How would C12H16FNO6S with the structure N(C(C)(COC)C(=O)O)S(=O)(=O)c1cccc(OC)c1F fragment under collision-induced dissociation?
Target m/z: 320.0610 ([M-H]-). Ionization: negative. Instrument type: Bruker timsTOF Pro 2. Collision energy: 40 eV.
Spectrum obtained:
data = [(125.0415, 1.00), (209.0154, 0.63), (105.0355, 0.42), (95.0305, 0.42), (204.0137, 0.28), (124.0332, 0.20), (168.9835, 0.11), (75.0246, 0.08)]
Collision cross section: 164.8
